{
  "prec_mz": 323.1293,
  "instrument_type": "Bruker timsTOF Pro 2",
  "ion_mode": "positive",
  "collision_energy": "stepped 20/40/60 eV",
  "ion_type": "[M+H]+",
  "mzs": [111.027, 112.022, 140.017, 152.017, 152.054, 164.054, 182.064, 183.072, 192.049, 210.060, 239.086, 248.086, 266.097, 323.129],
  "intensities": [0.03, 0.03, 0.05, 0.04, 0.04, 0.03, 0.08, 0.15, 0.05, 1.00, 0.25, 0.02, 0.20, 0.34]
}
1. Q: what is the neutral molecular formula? C13H18N6O2S
2. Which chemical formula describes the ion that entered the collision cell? C13H19N6O2S+
3. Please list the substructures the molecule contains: amide, thiazole
4. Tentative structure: Cc1nc(C2CCCOC2)sc1C(=O)NCc1nnnn1C
5. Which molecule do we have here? 4-methyl-N-[(1-methyl-1H-1,2,3,4-tetrazol-5-yl)methyl]-2-(oxan-3-yl)-1,3-thiazole-5-carboxamide
